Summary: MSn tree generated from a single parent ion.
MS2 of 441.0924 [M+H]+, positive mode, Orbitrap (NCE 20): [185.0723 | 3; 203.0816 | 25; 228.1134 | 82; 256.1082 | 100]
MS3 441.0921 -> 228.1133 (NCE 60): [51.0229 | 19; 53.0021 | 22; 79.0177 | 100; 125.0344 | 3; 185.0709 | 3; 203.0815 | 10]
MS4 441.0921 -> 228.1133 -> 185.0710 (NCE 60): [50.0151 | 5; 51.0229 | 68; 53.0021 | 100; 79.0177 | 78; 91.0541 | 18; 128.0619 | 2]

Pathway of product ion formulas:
C21H22BrN4O2+ -(C8H8BrNO)-> C13H14N3O+ -(C2H5N)-> C11H9N2O+
Formula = C21H21BrN4O2
Smiles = Cc1cc(Br)ccc1NC(=O)CN(C)C(=O)c1cc(Cc2ccccc2)[nH]n1
Name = 2-[1-(3-benzyl-1H-pyrazol-5-yl)-N-methylformamido]-N-(4-bromo-2-methylphenyl)acetamide
